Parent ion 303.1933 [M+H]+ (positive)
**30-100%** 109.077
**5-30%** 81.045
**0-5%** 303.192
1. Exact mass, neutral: 302.1855
2. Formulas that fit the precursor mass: C15H22N6O (+1.7 ppm), C12H23FN6O2 (-2.1 ppm), C9H24F2N6O3 (-5.9 ppm), C17H28F2S (-6.5 ppm); 16 CHNOPSFCl formulas within 10 ppm
3. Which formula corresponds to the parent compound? C15H22N6O
4. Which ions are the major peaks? 109.077 C6H9N2+; 81.045 C4H5N2+
5. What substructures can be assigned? methoxy, tertiary amine, piperazine, pyrazole
6. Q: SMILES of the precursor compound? CCn1cc(CN2CCN(c3cncc(OC)n3)CC2)cn1
7. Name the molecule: 2-{4-[(1-ethyl-1H-pyrazol-4-yl)methyl]piperazin-1-yl}-6-methoxypyrazine
8. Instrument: Bruker timsTOF Pro 2
9. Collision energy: 20 eV
10. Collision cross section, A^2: 176.8
